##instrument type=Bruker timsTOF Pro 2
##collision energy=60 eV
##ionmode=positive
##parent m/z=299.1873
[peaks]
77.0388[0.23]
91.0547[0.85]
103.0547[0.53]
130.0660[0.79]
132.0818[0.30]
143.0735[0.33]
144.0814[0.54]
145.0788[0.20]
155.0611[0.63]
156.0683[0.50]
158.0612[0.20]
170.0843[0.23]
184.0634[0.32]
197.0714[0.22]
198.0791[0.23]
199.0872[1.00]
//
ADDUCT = [M+H]+
NEUTRAL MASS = 298.1794
PRECURSOR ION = C17H23N4O+
FRAGMENTS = 199.0872 C12H11N2O+; 184.0634 C11H8N2O+; 156.0683 C10H8N2+; 155.0611 C10H7N2+; 91.0547 C7H7+
DIAGNOSTIC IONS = 77.0388 = phenyl
FORMULA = C17H22N4O
RDBE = 9
GROUPS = amide, primary amine, benzene ring, pyrrolidine, pyrazole
SMILES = Cc1ccccc1-n1ncc(C(=O)N2CCC(CN)C2)c1C
NAME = 1-{1-[5-methyl-1-(2-methylphenyl)-1H-pyrazole-4-carbonyl]pyrrolidin-3-yl}methanamine
